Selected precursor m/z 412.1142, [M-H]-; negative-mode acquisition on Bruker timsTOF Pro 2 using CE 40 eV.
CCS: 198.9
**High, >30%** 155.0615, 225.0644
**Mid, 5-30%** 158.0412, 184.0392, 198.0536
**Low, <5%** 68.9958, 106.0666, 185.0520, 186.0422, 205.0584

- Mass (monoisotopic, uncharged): 413.1212
- Formula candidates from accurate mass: C29H16FNO (-0.3 ppm), C19H14F3N7O (+0.7 ppm), C13H19N9O5S (-3.7 ppm), C20H23Cl2F2N3 (-5.4 ppm), C10H22F3N5O7S (+5.5 ppm); 184 CHNOPSFCl formulas within 10 ppm
- MolecularFormula: C19H14F3N7O
- Canonical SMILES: Cc1ccccc1-n1ncc(C(=O)Nc2ccc(-n3nccn3)nc2)c1C(F)(F)F
